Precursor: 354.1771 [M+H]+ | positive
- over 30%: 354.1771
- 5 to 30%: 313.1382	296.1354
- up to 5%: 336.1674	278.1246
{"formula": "C15H23N5O5", "precursor_ion": "C15H24N5O5+", "fragments": "336.1674 C15H22N5O4+; 313.1382 C12H19N5O5+; 296.1354 C12H18N5O4+", "rdbe": "7", "groups": "alcohol, imidazole, pyrimidine", "smiles": "C=CCOCC(O)Cn1c(NCC(C)O)nc2c1c(=O)[nH]c(=O)n2C", "name": "7-(3-(allyloxy)-2-hydroxypropyl)-8-((2-hydroxypropyl)amino)-3-methyl-1H-purine-2,6(3H,7H)-dione", "instrument": "Orbitrap ID-X", "collision_energy": "20% (normalized)"}
